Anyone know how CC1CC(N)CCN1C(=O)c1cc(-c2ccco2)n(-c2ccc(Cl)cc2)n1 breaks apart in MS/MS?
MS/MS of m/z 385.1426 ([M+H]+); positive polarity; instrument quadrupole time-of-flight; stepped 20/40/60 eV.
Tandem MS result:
271.028 / 999; 385.143 / 861; 98.097 / 402; 179.061 / 242
208.064 / 207; 180.068 / 157; 288.055 / 73; 368.118 / 64
106.030 / 38; 236.058 / 29
